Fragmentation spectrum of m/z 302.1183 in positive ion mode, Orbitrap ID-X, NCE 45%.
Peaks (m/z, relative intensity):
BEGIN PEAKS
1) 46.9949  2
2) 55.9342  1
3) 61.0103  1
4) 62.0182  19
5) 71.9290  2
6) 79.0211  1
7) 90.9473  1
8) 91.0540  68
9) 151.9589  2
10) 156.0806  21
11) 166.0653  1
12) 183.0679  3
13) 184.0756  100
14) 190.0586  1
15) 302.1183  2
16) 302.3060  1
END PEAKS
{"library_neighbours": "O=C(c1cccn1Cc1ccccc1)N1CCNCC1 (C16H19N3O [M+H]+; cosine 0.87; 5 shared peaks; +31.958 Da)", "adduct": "[M+H]+", "neutral_mass": "301.1103", "formula": "C20H15NO2", "fragments": "184.0756 C12H10NO+, 156.0806 C11H10N+, 91.0540 C7H7+", "smiles": "c1cc2c(cc1NC(=O)Cc1ccccc1)oc1ccccc12"}
